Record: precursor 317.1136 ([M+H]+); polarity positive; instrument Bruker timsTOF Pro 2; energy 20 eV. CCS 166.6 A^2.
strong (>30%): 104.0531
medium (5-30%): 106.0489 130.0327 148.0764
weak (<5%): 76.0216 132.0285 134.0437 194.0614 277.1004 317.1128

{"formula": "C14H18F2N2O2S", "smiles": "O=C(NCCc1ccccc1OC(F)F)N1CCSCC1"}
